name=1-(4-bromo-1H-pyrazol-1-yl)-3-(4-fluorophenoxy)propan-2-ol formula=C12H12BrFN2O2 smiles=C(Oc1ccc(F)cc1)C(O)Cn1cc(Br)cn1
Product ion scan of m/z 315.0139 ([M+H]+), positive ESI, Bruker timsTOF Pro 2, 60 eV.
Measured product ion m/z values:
strong (>30%): 77.039 [C6H5+] 95.029 [C6H4F+] 103.055 146.955 [C3H4BrN2+] 158.955 [C4H4BrN2+]
medium (5-30%): 80.037 [C4H4N2+]
